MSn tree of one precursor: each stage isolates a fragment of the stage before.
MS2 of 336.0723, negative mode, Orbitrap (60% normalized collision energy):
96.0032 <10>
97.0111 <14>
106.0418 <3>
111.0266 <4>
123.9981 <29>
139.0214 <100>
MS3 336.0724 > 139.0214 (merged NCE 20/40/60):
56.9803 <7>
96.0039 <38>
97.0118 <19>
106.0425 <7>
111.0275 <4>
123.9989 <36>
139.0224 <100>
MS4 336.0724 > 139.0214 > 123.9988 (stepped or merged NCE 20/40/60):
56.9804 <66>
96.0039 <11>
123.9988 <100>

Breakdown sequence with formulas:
C16H18NO3S2- -(C9H11NO2S)-> C7H7OS- -(CH3)-> C6H4OS-
Question: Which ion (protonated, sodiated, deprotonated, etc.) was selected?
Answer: [M-H]-
Question: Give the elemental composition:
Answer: C16H19NO3S2
Question: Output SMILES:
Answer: CC(=O)c1ccc(CCNS(=O)(=O)Cc2cccc(C)c2)s1
